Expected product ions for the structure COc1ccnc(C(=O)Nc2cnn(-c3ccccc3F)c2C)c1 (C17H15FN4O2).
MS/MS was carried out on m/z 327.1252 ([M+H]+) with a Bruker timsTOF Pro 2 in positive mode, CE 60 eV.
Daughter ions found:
75.0239;3% 76.0194;3% 78.0351;7% 93.0220;29% 95.0311;17%(C6H4F+) 108.0454;100%
110.0610;6% 111.0486;3% 126.0560;5% 135.0539;7% 136.0569;25% 148.0573;6%
163.0675;5%(C9H8FN2+) 175.0659;3% 218.0728;3%(C11H9FN3O+) 265.0888;3%(C15H10FN4+)
Ion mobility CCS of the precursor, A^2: 178.6
